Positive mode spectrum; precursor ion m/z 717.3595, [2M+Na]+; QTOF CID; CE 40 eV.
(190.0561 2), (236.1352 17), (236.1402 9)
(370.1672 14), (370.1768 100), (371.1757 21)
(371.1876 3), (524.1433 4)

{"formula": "C18H25N3O4", "smiles": "Cc1ccc(C(=O)N2CCN(C(=O)CN3CCOCC3)CC2)c(O)c1"}
